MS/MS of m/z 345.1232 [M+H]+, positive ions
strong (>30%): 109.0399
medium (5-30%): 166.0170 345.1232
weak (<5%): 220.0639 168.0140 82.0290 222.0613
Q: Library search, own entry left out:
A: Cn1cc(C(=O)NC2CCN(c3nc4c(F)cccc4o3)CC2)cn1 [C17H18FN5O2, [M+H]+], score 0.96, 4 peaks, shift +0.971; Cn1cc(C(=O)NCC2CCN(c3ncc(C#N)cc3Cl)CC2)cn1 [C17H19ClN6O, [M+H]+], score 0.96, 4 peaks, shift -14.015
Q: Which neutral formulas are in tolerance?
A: C13H26ClFN2OS2 (0.0 ppm), C16H17ClN6O (+2.0 ppm), C11H22FN2O7P (+3.1 ppm), C11H25N2O6PS (-3.4 ppm), C9H19F2N6O4P (-4.1 ppm); 82 CHNOPSFCl formulas within 10 ppm
Q: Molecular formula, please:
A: C16H17ClN6O
Q: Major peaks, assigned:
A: 220.0639 C11H11ClN3+; 166.0170 C7H5ClN3+; 109.0399 C5H5N2O+
Q: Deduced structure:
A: Cn1cc(C(=O)NC2CCN(c3ncc(C#N)cc3Cl)CC2)cn1
Q: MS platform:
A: Bruker timsTOF Pro 2
Q: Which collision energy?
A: stepped 20/40/60 eV
Q: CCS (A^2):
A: 182.4
